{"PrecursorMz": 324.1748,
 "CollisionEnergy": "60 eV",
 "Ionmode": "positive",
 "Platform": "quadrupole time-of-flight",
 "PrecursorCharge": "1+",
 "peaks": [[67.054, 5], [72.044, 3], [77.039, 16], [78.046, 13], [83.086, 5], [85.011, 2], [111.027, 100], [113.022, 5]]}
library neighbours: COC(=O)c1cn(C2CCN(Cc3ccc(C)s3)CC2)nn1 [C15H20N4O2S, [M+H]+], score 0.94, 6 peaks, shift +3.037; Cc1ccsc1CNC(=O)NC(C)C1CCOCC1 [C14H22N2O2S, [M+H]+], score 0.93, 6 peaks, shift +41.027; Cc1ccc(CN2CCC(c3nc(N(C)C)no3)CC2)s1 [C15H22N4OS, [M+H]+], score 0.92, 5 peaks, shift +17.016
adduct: [M+H]+
formula: C16H25N3O2S
smiles: Cc1ccc(CNC(=O)NCCC(=O)NC2CCCCC2)s1
